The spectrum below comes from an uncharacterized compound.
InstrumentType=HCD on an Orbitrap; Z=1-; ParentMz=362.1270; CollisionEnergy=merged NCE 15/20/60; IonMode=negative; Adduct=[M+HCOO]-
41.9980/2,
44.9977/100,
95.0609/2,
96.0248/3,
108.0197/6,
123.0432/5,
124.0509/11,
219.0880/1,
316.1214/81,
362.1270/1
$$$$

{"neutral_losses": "CH2O2 (formic acid from the adduct) to 316.1214", "formula": "C15H16FN5O2", "smiles": "CC(=O)Nc1cnn(C2CCN(C(=O)c3ccncc3F)C2)c1"}
